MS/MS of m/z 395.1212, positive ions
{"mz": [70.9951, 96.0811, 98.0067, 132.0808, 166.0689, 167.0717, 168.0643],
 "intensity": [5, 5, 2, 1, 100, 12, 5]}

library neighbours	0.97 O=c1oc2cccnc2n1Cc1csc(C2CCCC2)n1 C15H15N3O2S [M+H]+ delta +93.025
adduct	[M+H]+
neutral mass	394.1133
formula	C17H22N4O3S2
name	3-[(2-cyclopentyl-1,3-thiazol-4-yl)methyl]-7-methanesulfonyl-3H,4H,5H,6H,7H,8H-pyrido[3,4-d]pyrimidin-4-one
smiles	CS(=O)(=O)N1CCc2c(ncn(Cc3csc(C4CCCC4)n3)c2=O)C1
instrument	Bruker timsTOF Pro 2
collision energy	40 eV
ccs	189.6
